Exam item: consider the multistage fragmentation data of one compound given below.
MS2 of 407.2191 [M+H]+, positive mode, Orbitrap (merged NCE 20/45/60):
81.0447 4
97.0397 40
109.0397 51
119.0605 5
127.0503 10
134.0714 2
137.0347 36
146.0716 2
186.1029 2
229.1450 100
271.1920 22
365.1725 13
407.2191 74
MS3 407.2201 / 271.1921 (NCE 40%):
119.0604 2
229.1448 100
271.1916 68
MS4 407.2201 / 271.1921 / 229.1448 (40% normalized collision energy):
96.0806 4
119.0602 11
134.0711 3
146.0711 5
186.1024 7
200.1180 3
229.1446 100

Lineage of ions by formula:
C22H27N6O2+, minus C6H4N2O2 gives C16H23N4+, minus C3H6 gives C13H17N4+
1. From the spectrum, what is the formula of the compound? C22H26N6O2
2. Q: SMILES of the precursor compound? CC(C)n1c(N2CC3CN(C(=O)Cn4ncccc4=O)CC3C2)nc2ccccc21
